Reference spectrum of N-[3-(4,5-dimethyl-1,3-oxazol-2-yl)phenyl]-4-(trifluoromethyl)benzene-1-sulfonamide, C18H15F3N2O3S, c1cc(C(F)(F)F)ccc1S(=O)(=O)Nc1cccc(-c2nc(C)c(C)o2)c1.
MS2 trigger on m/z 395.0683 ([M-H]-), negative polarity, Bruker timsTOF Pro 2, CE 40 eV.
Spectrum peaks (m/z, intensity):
M/Z Int. label
395.070 69 C18H14F3N2O3S-
331.108 100
329.091 6
325.026 32
311.100 23
310.094 18
296.077 6
291.094 23
271.088 12
270.074 6
269.066 7
261.065 28
250.066 6
187.088 40 C11H11N2O-
186.080 8 C11H10N2O-
161.023 12
CCS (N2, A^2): 192.5
